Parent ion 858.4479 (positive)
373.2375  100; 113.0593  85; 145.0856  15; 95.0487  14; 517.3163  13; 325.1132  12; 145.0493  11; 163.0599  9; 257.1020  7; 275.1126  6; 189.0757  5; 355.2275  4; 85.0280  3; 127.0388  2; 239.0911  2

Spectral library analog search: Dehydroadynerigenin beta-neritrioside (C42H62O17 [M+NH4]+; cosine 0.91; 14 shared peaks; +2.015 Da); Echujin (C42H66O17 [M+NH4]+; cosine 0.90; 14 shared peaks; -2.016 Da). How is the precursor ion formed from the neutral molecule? [M+NH4]+. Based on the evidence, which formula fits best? C42H64O17. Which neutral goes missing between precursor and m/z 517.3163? C12H23NO10. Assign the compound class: Organic oxygen compounds > Organooxygen compounds > Carbohydrates and carbohydrate conjugates. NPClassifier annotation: Terpenoids / Steroids. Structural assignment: COC1CC(OC2CCC3(C)C(CCC45CCC(C6=CC(=O)OC6)C(C)(CCC43)C5=O)C2)OC(C)C1OC1OC(COC2OC(CO)C(O)C(O)C2O)C(O)C(O)C1O. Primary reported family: Apocynaceae. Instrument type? Orbitrap ID-X. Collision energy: NCE 20%.
